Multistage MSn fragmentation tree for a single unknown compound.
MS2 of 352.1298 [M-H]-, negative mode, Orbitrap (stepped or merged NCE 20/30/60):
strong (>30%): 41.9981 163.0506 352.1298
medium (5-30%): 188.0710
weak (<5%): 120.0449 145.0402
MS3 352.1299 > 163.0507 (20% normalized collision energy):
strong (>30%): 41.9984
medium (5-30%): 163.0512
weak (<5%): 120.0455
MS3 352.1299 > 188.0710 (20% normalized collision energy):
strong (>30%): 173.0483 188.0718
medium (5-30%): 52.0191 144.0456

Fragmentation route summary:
C19H18N3O4- -(C11H11NO2)-> C8H7N2O2-
C19H18N3O4- -(C8H8N2O2)-> C11H10NO2-
Formula: C19H19N3O4
Smiles: COc1cccc(N2CC(NC(=O)c3cccc(C(N)=O)c3)CC2=O)c1
